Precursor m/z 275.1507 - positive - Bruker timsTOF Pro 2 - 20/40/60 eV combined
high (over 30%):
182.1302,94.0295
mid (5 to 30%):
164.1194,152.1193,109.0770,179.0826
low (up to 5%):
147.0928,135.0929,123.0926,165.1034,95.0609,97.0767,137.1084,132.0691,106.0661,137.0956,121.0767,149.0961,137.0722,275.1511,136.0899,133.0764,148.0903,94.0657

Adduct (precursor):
[M+H]+
Chemical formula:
C14H18N4O2
What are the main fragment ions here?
182.1302 C9H16N3O+, 179.0826 C9H11N2O2+, 164.1194 C9H14N3+, 152.1193 C8H14N3+, 147.0928 C9H11N2+, 135.0929 C8H11N2+, 109.0770 C6H9N2+, 94.0295 C5H4NO+
Suggested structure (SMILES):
Cc1c(C2OCCC2NC(=O)c2cc[nH]c2)cnn1C
